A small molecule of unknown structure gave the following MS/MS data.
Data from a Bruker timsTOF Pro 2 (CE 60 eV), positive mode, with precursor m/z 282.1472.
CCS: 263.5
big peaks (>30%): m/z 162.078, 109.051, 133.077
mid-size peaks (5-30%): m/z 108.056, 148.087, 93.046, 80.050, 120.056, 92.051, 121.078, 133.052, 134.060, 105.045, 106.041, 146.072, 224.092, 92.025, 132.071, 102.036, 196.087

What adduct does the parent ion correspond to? [M+H]+
Identify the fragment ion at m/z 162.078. C7H8N5+
What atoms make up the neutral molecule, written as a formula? C14H15N7
Which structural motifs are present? aniline nitrogen, pyrimidine
What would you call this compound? 5-methyl-7-{2-methyl-5H,6H,7H,8H-pyrido[3,4-d]pyrimidin-7-yl}-[1,2,4]triazolo[1,5-a]pyrimidine
Can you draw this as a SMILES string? Cc1cc(N2CCc3cnc(C)nc3C2)n2ncnc2n1
